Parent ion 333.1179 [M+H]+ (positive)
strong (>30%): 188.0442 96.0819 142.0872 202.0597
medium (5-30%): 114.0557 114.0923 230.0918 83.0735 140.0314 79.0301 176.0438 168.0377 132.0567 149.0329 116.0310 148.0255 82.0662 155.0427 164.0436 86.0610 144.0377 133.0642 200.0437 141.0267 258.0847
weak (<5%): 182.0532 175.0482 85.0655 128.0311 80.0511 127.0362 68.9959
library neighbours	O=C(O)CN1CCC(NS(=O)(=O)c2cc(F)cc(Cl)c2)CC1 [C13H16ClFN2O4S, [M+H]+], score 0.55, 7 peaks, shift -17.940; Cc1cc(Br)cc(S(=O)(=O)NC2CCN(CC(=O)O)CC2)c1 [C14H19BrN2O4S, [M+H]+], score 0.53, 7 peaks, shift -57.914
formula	C13H15F3N4O3
precursor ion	C13H16F3N4O3+
rdbe	7
smiles	O=C(O)CN1CCCCC(Nc2ccc(C(F)(F)F)nn2)C1=O
name	2-(2-oxo-3-{[6-(trifluoromethyl)pyridazin-3-yl]amino}azepan-1-yl)acetic acid
instrument	Bruker timsTOF Pro 2
collision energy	60 eV
ccs	169.0
